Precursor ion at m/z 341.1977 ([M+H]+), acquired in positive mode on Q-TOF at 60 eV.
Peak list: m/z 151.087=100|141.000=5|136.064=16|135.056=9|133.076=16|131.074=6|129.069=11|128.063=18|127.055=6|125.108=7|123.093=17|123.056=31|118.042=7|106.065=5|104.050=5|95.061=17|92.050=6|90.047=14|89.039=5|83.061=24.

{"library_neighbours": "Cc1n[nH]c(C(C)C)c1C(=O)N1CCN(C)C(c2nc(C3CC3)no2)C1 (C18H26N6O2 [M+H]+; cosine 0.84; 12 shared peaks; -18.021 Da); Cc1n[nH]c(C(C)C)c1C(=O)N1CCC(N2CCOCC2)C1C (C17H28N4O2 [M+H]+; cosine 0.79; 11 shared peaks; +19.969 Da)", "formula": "C19H24N4O2", "smiles": "Cc1n[nH]c(C(C)C)c1C(=O)NCc1ccc(C(=O)NC2CC2)cc1"}
